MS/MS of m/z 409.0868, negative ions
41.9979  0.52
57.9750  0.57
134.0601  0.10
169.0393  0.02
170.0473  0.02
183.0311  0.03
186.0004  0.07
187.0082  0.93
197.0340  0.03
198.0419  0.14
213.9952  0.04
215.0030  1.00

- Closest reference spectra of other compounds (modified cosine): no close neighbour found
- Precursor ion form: [M-H]-
- Which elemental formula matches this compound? C21H18N2O5S
- Write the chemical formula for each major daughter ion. 41.9979 CNO-
- Proposed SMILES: COc1ccc(-c2ccc(C(=O)O)o2)c(NC(=S)NC(=O)c2ccccc2C)c1
- Which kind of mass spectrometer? Orbitrap ID-X
- Which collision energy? NCE 60%
